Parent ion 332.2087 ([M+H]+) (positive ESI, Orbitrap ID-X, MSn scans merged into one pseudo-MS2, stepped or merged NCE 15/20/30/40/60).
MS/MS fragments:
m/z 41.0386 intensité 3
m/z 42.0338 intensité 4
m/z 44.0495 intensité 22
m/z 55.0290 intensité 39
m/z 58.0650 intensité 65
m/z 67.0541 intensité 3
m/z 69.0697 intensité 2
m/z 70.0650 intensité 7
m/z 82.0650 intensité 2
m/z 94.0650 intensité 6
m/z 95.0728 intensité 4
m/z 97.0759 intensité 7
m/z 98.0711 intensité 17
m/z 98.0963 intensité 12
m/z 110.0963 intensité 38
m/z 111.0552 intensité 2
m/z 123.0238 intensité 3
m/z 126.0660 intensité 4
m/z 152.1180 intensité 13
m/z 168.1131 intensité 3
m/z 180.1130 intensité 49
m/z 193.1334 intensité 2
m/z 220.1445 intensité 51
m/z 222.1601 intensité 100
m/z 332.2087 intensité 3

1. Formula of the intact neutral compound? C17H25N5O2
2. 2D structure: Cc1cnc(OCC2CCCN(Cc3nc(C(C)C)no3)C2)nc1
